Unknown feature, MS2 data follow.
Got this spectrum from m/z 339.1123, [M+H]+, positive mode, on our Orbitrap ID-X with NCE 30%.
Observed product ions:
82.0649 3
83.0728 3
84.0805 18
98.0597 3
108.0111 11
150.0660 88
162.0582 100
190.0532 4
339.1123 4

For [M+H]+ the neutral molecule weighs 339.1123 - 1.0073 = 338.1050.
The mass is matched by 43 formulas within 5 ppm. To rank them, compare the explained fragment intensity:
C12H12F2N8O2 -0.3 ppm, 100%
C14H18N4O4S +0.4 ppm, 100%
C15H11FN8O +3.1 ppm, 100%
The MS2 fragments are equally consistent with C14H18N4O4S and with C12H12F2N8O2; C14H18N4O4S is the formula (+0.4 ppm, RDBE 8).
Annotated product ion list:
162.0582 C6H12NO2S+, loss of C8H7N3O2
150.0660 C7H8N3O+, loss of C7H11NO3S
108.0111 C2H6NO2S+, loss of C12H13N3O2
84.0805 C5H10N+, loss of C9H9N3O4S; tetrahydropyridinium (piperidine type)
82.0649 C5H8N+, loss of C9H11N3O4S
Cleavage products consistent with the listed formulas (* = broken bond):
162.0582 *C1CCN(S(C)(=O)=O)CC1
150.0660 *c1noc(C2CCN(*)CC2)n1
84.0805 *C1CCN(*)CC1
82.0649 *C1CCN(*)CC1
So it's Cc1ccc(-c2noc(C3CCN(S(C)(=O)=O)CC3)n2)c(=O)[nH]1, which fits C14H18N4O4S.
